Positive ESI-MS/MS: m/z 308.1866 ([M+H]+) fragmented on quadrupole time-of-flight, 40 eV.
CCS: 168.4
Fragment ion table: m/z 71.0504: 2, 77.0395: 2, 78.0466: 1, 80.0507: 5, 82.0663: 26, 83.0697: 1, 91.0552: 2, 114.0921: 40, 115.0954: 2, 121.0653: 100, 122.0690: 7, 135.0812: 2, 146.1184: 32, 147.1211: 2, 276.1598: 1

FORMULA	C17H25NO4
SMILES	C(Cc1ccc(OC)cc1)C(=O)N1CC(OC)CC1COC
